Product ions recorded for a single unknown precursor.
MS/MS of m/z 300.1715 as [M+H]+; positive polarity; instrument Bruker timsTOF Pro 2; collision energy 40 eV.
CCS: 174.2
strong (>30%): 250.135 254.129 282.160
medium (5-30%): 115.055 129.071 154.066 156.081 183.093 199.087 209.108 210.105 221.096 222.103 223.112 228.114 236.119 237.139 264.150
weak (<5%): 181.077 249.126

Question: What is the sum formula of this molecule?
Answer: C17H21N3O2
Question: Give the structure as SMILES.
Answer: OCCc1ccccc1-c1cnc(N2CCCC(O)C2)nc1
